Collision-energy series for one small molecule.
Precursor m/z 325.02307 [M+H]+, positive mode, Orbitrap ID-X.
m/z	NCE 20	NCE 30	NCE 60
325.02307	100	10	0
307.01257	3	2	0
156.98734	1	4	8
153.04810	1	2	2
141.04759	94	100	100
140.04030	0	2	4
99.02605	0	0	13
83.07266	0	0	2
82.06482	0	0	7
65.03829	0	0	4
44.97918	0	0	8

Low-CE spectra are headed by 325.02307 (C14H14ClN2OS2+); high-CE spectra are headed by 141.04759 (C6H9N2S+).
Q: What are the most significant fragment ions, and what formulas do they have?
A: 141.04759 C6H9N2S+
Q: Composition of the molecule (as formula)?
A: C14H13ClN2OS2
Q: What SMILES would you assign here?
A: O=C(CSc1ccc(Cl)cc1)Nc1nc2c(s1)CCC2
